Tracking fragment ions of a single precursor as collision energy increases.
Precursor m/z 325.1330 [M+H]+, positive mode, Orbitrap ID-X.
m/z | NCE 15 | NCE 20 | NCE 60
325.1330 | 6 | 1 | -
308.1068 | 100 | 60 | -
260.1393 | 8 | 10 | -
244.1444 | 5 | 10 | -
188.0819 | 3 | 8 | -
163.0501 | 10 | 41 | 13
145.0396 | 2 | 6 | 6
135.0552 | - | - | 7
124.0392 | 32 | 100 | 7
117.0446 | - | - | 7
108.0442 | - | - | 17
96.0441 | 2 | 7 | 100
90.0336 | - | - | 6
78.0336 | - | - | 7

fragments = 308.1068 C14H18N3O3S+, 244.1444 C14H18N3O+
formula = C14H20N4O3S
smiles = CC(C)CCN(C)C(=O)c1nc(S(N)(=O)=O)c2ccccn12
